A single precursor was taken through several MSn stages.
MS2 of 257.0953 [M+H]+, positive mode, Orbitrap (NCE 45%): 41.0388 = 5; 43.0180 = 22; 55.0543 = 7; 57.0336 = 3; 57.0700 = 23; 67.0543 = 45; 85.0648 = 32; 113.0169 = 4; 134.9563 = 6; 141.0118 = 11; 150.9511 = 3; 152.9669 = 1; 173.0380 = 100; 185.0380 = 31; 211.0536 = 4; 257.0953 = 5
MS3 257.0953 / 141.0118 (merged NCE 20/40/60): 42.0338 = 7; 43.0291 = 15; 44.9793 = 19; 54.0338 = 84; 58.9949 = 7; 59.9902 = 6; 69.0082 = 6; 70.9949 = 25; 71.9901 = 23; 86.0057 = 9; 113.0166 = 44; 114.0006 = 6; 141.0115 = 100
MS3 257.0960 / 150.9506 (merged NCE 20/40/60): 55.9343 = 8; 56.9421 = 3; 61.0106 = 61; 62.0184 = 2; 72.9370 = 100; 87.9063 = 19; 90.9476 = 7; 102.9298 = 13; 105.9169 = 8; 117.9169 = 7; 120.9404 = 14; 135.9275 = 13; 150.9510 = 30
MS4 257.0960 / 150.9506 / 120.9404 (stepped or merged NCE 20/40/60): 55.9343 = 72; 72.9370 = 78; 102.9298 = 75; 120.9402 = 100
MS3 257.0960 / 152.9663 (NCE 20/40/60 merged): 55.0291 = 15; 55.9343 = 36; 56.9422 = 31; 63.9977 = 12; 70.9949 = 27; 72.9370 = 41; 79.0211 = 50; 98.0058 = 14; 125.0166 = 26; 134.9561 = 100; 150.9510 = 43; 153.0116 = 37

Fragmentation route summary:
C11H17N2O3S+, minus C6H12O2 gives C5H5N2OS+
{"formula": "C11H16N2O3S", "smiles": "c1(NCC2CCCO2)nc(C)c(C(=O)OC)s1"}
